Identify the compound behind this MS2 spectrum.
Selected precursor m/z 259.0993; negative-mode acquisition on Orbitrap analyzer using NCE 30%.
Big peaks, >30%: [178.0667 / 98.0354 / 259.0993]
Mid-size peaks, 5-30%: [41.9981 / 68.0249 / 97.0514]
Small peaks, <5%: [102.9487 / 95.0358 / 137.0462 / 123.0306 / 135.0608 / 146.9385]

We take [M-H]-, so the intact neutral weighs 259.0993 + 1.0073 = 260.1066 Da.
9 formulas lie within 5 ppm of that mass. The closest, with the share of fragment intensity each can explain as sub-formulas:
C16H12N4 +1.5 ppm, 62%
C8H13F5N4 +2.1 ppm, 85%
C13H13FN4O -2.9 ppm, 98%
No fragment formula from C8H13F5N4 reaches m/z 41.9981, yet C13H13FN4O explains it as CNO-.
Formula C13H13FN4O matches the most product ion signal (-2.9 ppm, 9 rings plus double bonds).
Consistent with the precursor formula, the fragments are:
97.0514 C3H5N4-, loss of C10H7FO
68.0249 C2H2N3-, loss of C11H10FNO
41.9981 CNO-, loss of C12H12FN3; cyanate
Substructures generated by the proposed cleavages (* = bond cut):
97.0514 *NCc1ncn[nH]1
68.0249 *c1ncn[nH]1
The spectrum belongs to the C13H13FN4O compound O=C(NCc1ncn[nH]1)C1CC1c1ccc(F)cc1.
